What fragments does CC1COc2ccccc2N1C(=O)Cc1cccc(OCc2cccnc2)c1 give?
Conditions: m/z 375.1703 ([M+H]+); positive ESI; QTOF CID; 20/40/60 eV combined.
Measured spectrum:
[375.1710,100] [C23H23N2O3+]
[226.0869,58] [C14H12NO2+]
[198.0921,68] [C13H12NO+]
[197.0841,11] [C13H11NO+]
[196.0764,3] [C13H10NO+]
[183.0689,3] [C12H9NO+]
[181.0894,8] [C13H11N+]
[176.0713,6] [C10H10NO2+]
[170.0971,15] [C12H12N+]
[168.0817,6] [C12H10N+]
[155.0735,6] [C11H9N+]
[154.0659,8] [C11H8N+]
[150.0920,27] [C9H12NO+]
[149.0840,4] [C9H11NO+]
[134.0608,5] [C8H8NO+]
[108.0450,6] [C6H6NO+]
[93.0580,50] [C6H7N+]
[92.0501,23] [C6H6N+]
